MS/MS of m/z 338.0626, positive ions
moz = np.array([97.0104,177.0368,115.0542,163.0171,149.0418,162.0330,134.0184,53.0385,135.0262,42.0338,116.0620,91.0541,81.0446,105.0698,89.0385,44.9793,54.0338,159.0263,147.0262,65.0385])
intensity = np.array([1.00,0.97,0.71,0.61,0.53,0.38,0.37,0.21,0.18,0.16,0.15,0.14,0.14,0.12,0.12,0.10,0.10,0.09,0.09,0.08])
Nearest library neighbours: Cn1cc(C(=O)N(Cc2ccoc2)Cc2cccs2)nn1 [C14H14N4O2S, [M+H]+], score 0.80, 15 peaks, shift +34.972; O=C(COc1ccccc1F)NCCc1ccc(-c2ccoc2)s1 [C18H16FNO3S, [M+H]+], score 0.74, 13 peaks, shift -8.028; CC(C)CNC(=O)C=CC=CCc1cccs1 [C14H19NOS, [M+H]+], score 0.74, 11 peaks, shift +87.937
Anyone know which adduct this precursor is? [M+H]+
Monoisotopic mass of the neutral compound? 337.0555
Formulas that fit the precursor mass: C14H15N3O3S2 (-0.5 ppm), C10H12FN3O9 (-1.3 ppm), C10H15ClF3NO6 (+3.9 ppm), C9H16ClF3N3O3P (-4.9 ppm); 50 CHNOPSFCl formulas within 5 ppm
Which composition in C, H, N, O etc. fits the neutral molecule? C14H15N3O3S2
Molecular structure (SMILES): Cn1cnc(S(=O)(=O)N(Cc2ccoc2)Cc2cccs2)c1
Instrument: Orbitrap ID-X, MSn scans merged into one pseudo-MS2
CE: NCE 15/20/40/60 merged
